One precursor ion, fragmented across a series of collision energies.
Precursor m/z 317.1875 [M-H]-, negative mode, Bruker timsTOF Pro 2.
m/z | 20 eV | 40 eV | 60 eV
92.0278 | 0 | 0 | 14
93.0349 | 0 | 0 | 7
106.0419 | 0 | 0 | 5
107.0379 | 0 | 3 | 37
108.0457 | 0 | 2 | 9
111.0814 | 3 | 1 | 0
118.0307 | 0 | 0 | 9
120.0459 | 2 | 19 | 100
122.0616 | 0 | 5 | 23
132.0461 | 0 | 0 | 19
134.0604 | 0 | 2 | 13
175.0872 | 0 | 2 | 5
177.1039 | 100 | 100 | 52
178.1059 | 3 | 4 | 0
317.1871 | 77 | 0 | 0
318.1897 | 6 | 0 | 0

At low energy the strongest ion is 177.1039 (C10H13N2O-), but at high energy 120.0459 (C7H6NO-) outgrows it.
Question: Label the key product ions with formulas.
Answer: 177.1039 C10H13N2O-, 134.0604 C8H8NO-, 132.0461 C8H6NO-, 122.0616 C7H8NO-, 120.0459 C7H6NO-, 107.0379 C6H5NO-, 92.0278 C6H4O-
Question: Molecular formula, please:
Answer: C18H26N2O3
Question: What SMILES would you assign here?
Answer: O=C(C(O)C1CCCCC1)N1CCN(c2cccc(O)c2)CC1
Question: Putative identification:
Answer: 2-cyclohexyl-2-hydroxy-1-[4-(3-hydroxyphenyl)piperazin-1-yl]ethan-1-one
